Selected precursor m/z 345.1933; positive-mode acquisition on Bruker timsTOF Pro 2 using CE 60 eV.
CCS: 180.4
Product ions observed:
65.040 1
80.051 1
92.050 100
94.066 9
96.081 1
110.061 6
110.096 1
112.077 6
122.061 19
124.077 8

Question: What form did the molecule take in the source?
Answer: [M+H]+
Question: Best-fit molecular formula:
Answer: C18H24N4O3
Question: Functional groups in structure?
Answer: alcohol; methoxy; tertiary amine; pyridine; piperidine
Question: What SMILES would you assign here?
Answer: COc1ccncc1CN1CCCC(O)(Cc2nc(C3CC3)no2)C1
Question: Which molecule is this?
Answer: 3-[(3-cyclopropyl-1,2,4-oxadiazol-5-yl)methyl]-1-[(4-methoxypyridin-3-yl)methyl]piperidin-3-ol
